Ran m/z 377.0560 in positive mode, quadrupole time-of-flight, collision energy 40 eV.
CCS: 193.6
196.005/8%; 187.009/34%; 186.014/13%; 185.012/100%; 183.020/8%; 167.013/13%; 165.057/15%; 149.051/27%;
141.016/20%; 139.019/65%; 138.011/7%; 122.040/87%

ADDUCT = [M+H]+
CANDIDATE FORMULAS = C15H10ClFN6O3 (+0.1 ppm), C16H13FN4O2S2 (+6.2 ppm), C9H18Cl2F4N4OS (-7.3 ppm); 193 CHNOPSFCl formulas within 10 ppm
FORMULA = C15H10ClFN6O3
FRAGMENTS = 165.057 C7H6FN4+
SMILES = c1cc(F)ccc1-c1nnn(CC(=O)Nc2ccc([N+](=O)[O-])cc2Cl)n1
NAME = N-(2-chloro-4-nitrophenyl)-2-[5-(4-fluorophenyl)-2H-1,2,3,4-tetrazol-2-yl]acetamide
